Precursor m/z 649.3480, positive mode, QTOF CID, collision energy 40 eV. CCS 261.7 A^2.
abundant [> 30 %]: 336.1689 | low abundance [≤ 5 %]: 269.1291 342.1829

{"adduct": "[2M+Na]+", "neutral_mass": "313.1790", "formula": "C18H23N3O2", "smiles": "CCNC(=O)C1(NC(=O)c2ccc3cc[nH]c3c2)CCCCC1", "name": "N-[1-(ethylcarbamoyl)cyclohexyl]-1H-indole-6-carboxamide"}
